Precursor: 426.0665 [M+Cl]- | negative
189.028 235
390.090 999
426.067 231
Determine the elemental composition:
C19H16F3N3OS
Annotated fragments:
390.090 C19H15F3N3OS-
Report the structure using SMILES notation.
Cc1sc(CCNC(=O)c2ccc(C(F)(F)F)nc2)nc1-c1ccccc1
Which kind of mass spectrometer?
Orbitrap ID-X
Which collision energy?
NCE 15%
